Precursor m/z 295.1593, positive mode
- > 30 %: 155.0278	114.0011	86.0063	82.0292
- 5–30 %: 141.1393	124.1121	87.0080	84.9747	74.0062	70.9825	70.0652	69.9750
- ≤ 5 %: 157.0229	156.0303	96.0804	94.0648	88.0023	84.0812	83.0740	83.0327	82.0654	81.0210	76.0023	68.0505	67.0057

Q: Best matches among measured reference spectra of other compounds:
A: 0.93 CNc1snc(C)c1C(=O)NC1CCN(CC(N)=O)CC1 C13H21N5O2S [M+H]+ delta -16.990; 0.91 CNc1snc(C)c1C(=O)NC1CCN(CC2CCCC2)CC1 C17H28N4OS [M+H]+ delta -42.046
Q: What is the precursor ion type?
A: [M+H]+
Q: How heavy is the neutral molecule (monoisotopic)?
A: 294.1514
Q: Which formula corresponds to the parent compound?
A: C14H22N4OS
Q: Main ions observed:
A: 155.0278 C6H7N2OS+, 141.1393 C8H17N2+, 124.1121 C8H14N+, 82.0292 C4H4NO+, 70.0652 C4H8N+
Q: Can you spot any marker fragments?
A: 84.0812 = tetrahydropyridinium (piperidine type)
Q: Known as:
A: N-(1-cyclopropylpiperidin-4-yl)-3-methyl-5-(methylamino)-1,2-thiazole-4-carboxamide
Q: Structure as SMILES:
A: CNc1snc(C)c1C(=O)NC1CCN(C2CC2)CC1
Q: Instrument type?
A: Bruker timsTOF Pro 2
Q: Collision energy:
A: 60 eV
Q: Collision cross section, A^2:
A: 169.1
